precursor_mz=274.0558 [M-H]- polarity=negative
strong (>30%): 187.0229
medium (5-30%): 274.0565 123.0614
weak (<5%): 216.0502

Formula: C11H14FNO4S
Fragments: 216.0502 C9H11FNO2S-; 123.0614 C8H8F-
Smiles: Cc1cc(S(=O)(=O)N(C)CC(=O)O)cc(C)c1F
Instrument: Bruker timsTOF Pro 2
Collision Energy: 20 eV
Ccs: 160.4
